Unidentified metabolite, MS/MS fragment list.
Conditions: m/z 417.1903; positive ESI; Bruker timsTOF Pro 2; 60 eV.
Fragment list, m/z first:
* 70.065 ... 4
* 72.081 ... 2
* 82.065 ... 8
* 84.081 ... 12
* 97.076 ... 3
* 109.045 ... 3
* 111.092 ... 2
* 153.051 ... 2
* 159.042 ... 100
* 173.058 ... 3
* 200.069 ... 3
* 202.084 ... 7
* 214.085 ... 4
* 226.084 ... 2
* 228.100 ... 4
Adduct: [M+H]+
Formula: C22H23F3N4O
Smiles: FC(F)(F)c1ccc(CN2CCCN(Cc3nc(-c4ccccc4)no3)CC2)cc1
